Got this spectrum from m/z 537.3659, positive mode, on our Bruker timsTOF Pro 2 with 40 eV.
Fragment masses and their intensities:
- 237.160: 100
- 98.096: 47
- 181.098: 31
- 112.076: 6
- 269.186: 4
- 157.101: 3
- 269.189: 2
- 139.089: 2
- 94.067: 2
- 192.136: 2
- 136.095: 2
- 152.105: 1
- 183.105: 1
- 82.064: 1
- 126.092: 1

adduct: [2M+H]+
formula: C14H24N2O3
precursor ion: C28H49N4O6+
smiles: C1(=O)CCCCC(C(=O)NC(C)C(OC)C2CC2)N1
